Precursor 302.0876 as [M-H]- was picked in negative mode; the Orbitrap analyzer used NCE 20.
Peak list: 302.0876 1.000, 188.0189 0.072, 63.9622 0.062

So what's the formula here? C13H18FNO4S. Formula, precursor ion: C13H17FNO4S-. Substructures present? alcohol; sulfonamide; benzene ring; aryl fluoride. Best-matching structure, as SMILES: O=S(=O)(Cc1cccc(F)c1)NCC1(O)CCOCC1.
